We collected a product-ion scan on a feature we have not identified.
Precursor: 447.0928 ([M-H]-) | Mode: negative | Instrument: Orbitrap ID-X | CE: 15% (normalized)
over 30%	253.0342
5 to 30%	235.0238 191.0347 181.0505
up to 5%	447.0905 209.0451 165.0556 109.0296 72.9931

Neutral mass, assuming [M-H]-: 447.0928 + 1.0073 = 448.1001 Da.
For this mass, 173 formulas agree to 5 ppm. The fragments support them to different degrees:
C19H22F2O8S -0.6 ppm, 100%
C15H13FN10O6 -0.6 ppm, 100%
C21H20O11 -1.1 ppm, 100%
Tied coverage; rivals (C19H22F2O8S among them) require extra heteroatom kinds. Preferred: C21H20O11, -1.1 ppm, RDBE 12.
Identify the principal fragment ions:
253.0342 C11H9O7-, loss of C10H10O4
235.0238 C11H7O6-, loss of C10H12O5
191.0347 C10H7O4-, loss of C11H12O7
181.0505 C9H9O4-, loss of C12H10O7
165.0556 C9H9O3-, loss of C12H10O8
Here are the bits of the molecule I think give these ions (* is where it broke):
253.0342 *C(C(=O)O)C(O)(Cc1ccc(O)c(O)c1)C(=O)O
235.0238 *Oc1ccc(C=CC(=O)OC(*)C(=O)O)cc1O
191.0347 *OC(=O)C=Cc1ccc(OC)c(O)c1
NP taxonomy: Shikimates and Phenylpropanoids; Phenylpropanoids (C6-C3); Cinnamic acids and derivatives
Solution: Cimicifugic acid B (C21H20O11), SMILES COc1ccc(C=CC(=O)OC(C(=O)O)C(O)(Cc2ccc(O)c(O)c2)C(=O)O)cc1O.
